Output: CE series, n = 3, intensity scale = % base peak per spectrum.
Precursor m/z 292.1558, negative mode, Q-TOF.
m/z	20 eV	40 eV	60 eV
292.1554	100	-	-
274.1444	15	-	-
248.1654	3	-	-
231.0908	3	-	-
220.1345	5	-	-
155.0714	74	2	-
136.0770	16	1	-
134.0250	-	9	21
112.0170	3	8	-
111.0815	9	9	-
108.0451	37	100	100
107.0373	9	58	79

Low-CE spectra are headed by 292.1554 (C16H22NO4-); high-CE spectra are headed by 108.0451 (C6H6NO-).
Identify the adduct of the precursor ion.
[M-H]-
Molecular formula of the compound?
C16H23NO4
Suggested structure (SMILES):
CCOc1ccccc1NC(=O)CC(C)(C(=O)O)C(C)C
Proposed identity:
2-{[(2-ethoxyphenyl)carbamoyl]methyl}-2,3-dimethylbutanoic acid
